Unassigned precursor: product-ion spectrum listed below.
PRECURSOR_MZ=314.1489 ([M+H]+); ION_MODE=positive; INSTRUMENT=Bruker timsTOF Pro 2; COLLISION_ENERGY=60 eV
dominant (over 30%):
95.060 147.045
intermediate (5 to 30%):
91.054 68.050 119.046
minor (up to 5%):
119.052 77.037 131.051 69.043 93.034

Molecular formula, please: C17H19N3O3
Structural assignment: CCOc1ccc2c(c1)C=C(C(=O)NC(C)c1cn[nH]c1)CO2
